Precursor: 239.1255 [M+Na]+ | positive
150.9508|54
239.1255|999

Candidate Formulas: C11H20O4 (+0.6 ppm)
Formula: C11H20O4
Precursor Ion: C11H20NaO4+
Instrument: Orbitrap ID-X
Collision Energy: NCE 30
